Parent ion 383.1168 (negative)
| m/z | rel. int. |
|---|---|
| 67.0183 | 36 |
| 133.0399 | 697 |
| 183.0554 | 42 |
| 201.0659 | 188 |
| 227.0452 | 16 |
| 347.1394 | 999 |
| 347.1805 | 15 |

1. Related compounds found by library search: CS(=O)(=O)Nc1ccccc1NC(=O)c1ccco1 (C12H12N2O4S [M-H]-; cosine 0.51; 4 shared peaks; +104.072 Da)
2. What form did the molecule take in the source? [M+Cl]-
3. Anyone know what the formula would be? C21H20N2O3
4. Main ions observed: 347.1394 C21H19N2O3-, 201.0659 C11H9N2O2-, 183.0554 C11H7N2O-, 133.0399 C7H5N2O-, 67.0183 C4H3O-
5. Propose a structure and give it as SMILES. c1coc(C(=O)Nc2ccccc2NC(=O)C(CC)c2ccccc2)c1
6. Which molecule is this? N-{2-[(2-phenylbutanoyl)amino]phenyl}-2-furamide
7. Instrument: Orbitrap ID-X
8. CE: stepped or merged NCE 15/20/60
